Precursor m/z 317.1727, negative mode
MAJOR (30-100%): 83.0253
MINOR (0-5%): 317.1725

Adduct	[M+CH3COO]-
Formula	C12H22N2O4
Fragments	83.0253 C3H3N2O-
Smiles	COCC1CN(C(=O)CNC(C)=O)CC(C)(C)O1
Name	N-{2-[6-(methoxymethyl)-2,2-dimethylmorpholin-4-yl]-2-oxoethyl}acetamide
Instrument	Bruker timsTOF Pro 2
Collision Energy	stepped 20/40/60 eV
Ccs	176.7
